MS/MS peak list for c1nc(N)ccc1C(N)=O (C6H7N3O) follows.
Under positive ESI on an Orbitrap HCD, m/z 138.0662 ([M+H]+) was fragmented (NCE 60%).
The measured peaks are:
<mass>78.0337 111.0552 96.0443 44.0131 51.0229 93.0446 66.0337 95.0603 86.0034 52.0181 56.0494 41.0386 69.0446 138.0663 83.0602</mass>
<abundance>100 98 97 86 26 25 24 23 23 16 13 9 9 8 8</abundance>
